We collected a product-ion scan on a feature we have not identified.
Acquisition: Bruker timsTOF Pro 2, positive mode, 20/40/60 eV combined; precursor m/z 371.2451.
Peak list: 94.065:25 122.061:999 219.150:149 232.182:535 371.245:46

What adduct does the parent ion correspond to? [M+H]+. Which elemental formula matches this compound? C21H30N4O2. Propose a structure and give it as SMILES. Cc1c(C(=O)N(C)CC2CCCCN2C(=O)c2ccn(C)c2C)ccn1C.
